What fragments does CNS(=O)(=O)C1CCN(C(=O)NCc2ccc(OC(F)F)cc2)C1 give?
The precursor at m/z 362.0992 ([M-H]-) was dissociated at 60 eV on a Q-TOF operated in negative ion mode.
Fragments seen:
63.964	154
64.972	221
92.987	37
92.990	255
93.002	42
93.997	999
163.055	147
Collision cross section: 177.0
